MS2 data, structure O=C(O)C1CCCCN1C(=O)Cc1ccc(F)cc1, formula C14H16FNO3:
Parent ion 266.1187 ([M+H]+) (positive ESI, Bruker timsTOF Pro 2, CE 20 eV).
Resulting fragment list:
84.081 -- 36 "C5H10N+"; 109.045 -- 21 "C7H6F+"; 130.086 -- 100 "C6H12NO2+"; 220.113 -- 16 "C13H15FNO+"; 248.108 -- 3 "C14H15FNO2+"; 266.119 -- 9 "C14H17FNO3+"
